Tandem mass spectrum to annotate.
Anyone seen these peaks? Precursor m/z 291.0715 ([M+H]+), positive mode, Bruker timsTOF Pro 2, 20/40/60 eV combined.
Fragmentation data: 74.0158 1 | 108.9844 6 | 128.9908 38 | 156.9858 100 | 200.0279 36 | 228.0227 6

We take [M+H]+, so the intact neutral weighs 291.0715 - 1.0073 = 290.0642 Da.
Formula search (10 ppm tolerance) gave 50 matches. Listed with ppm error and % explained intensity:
C8H14F3N2O4P -0.4 ppm, 100%
C13H11FN4OS +1.6 ppm, 100%
C12H13ClF2N2O2 +3.0 ppm, 100%
C11H13F2N2O3P +3.6 ppm, 100%
In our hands C12H13ClF2N2O2 and C8H14F3N2O4P covered the product ions equally; we went with C12H13ClF2N2O2 (+3.0 ppm, RDBE 6).
Explaining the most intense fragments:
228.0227 C10H8ClFNO2+, loss of C2H6FN
108.9844 C6H2Cl+, loss of C6H12F2N2O2
Fragment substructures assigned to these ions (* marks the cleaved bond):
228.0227 *C(=O)C(C)NC(=O)c1ccc(F)c(Cl)c1
108.9844 *c1ccc(*)c(Cl)c1
The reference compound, N(CCF)C(=O)C(C)NC(=O)c1ccc(F)c(Cl)c1, has the formula C12H13ClF2N2O2.
Closely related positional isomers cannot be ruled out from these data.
